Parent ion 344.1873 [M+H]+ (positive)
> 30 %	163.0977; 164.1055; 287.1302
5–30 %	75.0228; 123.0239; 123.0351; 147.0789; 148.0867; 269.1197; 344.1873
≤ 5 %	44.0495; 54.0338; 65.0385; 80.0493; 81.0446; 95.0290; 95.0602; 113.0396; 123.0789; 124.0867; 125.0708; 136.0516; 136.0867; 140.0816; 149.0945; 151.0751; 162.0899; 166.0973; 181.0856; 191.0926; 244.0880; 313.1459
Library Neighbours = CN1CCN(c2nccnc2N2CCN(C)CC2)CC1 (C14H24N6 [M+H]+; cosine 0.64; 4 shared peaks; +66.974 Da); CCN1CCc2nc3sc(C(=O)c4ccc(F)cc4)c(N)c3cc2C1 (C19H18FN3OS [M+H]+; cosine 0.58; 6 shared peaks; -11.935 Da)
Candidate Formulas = C10H26FN7O3S (-0.5 ppm), C14H31Cl2N3O2 (+2.0 ppm), C18H22FN5O (-2.4 ppm); 20 CHNOPSFCl formulas within 5 ppm
Formula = C18H22FN5O
Fragments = 287.1302 C15H16FN4O+, 164.1055 C8H12N4+, 163.0977 C8H11N4+, 123.0239 C7H4FO+, 75.0228 C6H3+
Name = N-[4,6-dimethyl-2-(4-methylpiperazin-1-yl)pyrimidin-5-yl]-3-fluorobenzamide
Smiles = Cc1nc(N2CCN(C)CC2)nc(C)c1NC(=O)c1cccc(F)c1
Instrument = Orbitrap ID-X, MSn scans merged into one pseudo-MS2
Collision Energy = merged NCE 20/30/40/60
